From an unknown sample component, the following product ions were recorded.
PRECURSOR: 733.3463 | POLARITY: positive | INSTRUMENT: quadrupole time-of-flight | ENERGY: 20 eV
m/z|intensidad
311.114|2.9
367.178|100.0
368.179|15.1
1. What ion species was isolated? [2M+H]+
2. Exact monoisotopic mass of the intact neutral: 366.1692
3. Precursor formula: C40H45N8O6+
4. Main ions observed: 367.178 C20H23N4O3+
5. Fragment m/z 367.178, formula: C20H23N4O3+
6. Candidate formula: C20H22N4O3
7. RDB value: 12
8. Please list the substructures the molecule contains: ester, amide, benzene ring, pyridine
9. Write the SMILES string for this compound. CC(NC(=O)c1cccc(C(=O)OC(C)(C)C)c1)c1nnc2ccccn12
10. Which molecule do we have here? tert-butyl 3-[(1-{[1,2,4]triazolo[4,3-a]pyridin-3-yl}ethyl)carbamoyl]benzoate
